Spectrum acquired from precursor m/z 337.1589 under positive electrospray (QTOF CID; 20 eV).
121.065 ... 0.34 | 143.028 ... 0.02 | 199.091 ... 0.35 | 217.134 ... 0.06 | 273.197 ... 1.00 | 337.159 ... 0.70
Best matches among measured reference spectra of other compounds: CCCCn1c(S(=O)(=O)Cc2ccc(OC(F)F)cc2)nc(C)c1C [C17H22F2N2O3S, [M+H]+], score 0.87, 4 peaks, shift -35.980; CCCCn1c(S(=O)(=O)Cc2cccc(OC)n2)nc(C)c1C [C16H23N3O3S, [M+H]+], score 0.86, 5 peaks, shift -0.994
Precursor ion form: [M+H]+
Assigned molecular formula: C17H24N2O3S
Assign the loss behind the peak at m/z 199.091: C8H10O2
Anyone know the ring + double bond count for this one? 7
Q: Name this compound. 1-butyl-2-[(3-methoxyphenyl)methanesulfonyl]-4,5-dimethyl-1H-imidazole
Enter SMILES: CCCCn1c(S(=O)(=O)Cc2cccc(OC)c2)nc(C)c1C
